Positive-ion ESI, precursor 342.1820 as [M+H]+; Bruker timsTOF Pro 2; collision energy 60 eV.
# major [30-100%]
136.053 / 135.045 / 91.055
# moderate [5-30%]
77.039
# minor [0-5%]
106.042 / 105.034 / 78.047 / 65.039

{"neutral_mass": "341.1739", "candidate_formulas": "C13H29Cl2N5O (-0.6 ppm), C19H23N3O3 (+2.3 ppm), C14H24ClN7O (+4.8 ppm), C13H24N7O2P (+5.3 ppm); 41 CHNOPSFCl formulas within 10 ppm", "formula": "C19H23N3O3", "smiles": "COc1cccc(Cn2nccc2NC(=O)CC2C=CCC2)c1OC"}
